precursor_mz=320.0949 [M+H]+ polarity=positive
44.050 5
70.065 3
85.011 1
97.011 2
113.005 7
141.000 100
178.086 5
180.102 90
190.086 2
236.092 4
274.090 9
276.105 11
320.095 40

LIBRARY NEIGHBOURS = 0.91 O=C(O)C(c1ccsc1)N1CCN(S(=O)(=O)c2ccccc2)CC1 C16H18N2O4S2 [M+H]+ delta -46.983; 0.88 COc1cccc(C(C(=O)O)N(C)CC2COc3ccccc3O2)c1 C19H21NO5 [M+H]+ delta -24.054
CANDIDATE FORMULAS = C16H17NO4S (-0.6 ppm), C8H21N3O6S2 (+1.4 ppm), C14H11F2N5O2 (-1.4 ppm), C9H20ClFN3O4P (+3.8 ppm); 31 CHNOPSFCl formulas within 5 ppm
FORMULA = C16H17NO4S
NEUTRAL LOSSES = CO2 (carbon dioxide) to 276.105
SMILES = CN(CC1COc2ccccc2O1)C(C(=O)O)c1ccsc1
INSTRUMENT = Orbitrap ID-X
COLLISION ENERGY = NCE 20%
